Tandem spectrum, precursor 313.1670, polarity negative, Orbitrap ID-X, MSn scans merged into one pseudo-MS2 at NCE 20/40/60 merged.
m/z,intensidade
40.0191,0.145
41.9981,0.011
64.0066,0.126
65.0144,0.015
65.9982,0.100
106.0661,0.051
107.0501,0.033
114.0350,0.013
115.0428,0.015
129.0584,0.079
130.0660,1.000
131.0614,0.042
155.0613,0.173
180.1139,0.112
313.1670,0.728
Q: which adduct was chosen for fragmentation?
[M-H]-
Anyone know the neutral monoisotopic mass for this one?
314.1743
State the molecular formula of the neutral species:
C17H22N4O2
Identify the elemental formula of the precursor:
C17H21N4O2-
Notes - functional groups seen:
tertiary amine; benzene ring; piperazine; pyrimidine
SMILES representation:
CCN1CCN(c2cc(=O)n(-c3cccc(C)c3)c(=O)[nH]2)CC1
